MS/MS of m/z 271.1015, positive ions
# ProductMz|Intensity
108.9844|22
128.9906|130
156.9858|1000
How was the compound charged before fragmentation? [M+H]+. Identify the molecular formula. C13H16ClFN2O. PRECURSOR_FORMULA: C13H17ClFN2O+. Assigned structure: C1(C)CN(C(=O)c2c(F)cccc2Cl)CC(C)N1. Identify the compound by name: 1-(2-chloro-6-fluorobenzoyl)-3,5-dimethylpiperazine. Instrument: Bruker timsTOF Pro 2. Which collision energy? 40 eV. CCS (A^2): 161.5.
